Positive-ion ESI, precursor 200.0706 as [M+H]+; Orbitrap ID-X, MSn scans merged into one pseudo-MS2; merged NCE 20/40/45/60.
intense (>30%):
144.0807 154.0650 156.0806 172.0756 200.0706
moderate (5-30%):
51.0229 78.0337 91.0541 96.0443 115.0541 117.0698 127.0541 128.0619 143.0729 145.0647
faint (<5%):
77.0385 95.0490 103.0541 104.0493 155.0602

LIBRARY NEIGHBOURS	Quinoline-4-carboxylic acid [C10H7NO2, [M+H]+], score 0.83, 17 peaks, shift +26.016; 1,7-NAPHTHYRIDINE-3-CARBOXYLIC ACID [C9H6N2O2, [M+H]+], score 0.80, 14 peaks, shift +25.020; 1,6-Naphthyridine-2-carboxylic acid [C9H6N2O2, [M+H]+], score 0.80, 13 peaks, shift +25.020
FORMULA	C12H9NO2
FRAGMENTS	172.0756 C11H10NO+; 156.0806 C11H10N+; 154.0650 C11H8N+; 96.0443 C5H6NO+; 78.0337 C5H4N+
NEUTRAL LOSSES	CO (carbon monoxide) to 172.0756; CO2 (carbon dioxide) to 156.0806; CH2O2 (formic acid (or H2O + CO)) to 154.0650
DIAGNOSTIC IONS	77.0385 = phenyl
GROUPS	carboxylic acid; benzene ring; pyridine
SMILES	O=C(O)c1ccncc1-c1ccccc1
NAME	3-Phenylisonicotinic acid
